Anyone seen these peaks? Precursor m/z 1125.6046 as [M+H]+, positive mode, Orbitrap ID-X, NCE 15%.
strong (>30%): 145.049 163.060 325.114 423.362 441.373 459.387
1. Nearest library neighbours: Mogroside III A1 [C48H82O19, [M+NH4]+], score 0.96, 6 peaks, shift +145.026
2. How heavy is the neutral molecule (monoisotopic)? 1124.5979
3. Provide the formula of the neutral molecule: C54H92O24
4. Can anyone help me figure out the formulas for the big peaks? 325.114 C12H21O10+, 163.060 C6H11O5+, 145.049 C6H9O4+
5. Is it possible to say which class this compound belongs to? Steroids and steroid derivatives / Steroidal glycosides
6. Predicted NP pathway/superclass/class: Terpenoids / Triterpenoids / Cucurbitane triterpenoids
7. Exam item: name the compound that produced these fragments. Mogroside IV
8. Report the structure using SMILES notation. C(O)C1OC(OCC2OC(OC3CCC4C(=CCC5C4(C)C(O)CC4(C)C(C(C)CCC(OC6OC(CO)C(O)C(O)C6OC6OC(CO)C(O)C(O)C6O)C(C)(C)O)CCC54C)C3(C)C)C(O)C(O)C2O)C(O)C(O)C1O
9. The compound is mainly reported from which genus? Siraitia
